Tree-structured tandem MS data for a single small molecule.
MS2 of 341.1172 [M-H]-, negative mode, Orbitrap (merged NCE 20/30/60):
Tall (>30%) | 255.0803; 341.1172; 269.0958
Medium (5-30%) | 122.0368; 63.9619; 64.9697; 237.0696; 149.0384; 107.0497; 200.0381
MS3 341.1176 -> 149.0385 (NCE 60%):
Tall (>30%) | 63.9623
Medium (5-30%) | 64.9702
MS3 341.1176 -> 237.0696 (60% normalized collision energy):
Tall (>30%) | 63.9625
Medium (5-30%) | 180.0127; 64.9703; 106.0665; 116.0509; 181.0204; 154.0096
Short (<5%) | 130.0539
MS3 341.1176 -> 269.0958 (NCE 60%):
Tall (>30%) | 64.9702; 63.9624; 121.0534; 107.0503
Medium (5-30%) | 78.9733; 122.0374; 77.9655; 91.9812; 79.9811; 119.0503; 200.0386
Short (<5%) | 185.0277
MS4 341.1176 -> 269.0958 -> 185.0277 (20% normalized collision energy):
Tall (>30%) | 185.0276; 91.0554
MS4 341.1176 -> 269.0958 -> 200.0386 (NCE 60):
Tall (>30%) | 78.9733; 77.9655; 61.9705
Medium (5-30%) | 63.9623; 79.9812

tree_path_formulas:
C15H21N2O5S- -(C11H12O3)-> C4H9N2O2S-
C15H21N2O5S- -(C4H8O3)-> C11H13N2O2S-
C15H21N2O5S- -(C3H4O2)-> C12H17N2O3S- -(C4H8N2)-> C8H9O3S-
C15H21N2O5S- -(C3H4O2)-> C12H17N2O3S- -(C4H7N)-> C8H10NO3S-
Formula: C15H22N2O5S
Smiles: COc1ccc(C)cc1S(=O)(=O)N1CCN(CCC(=O)O)CC1
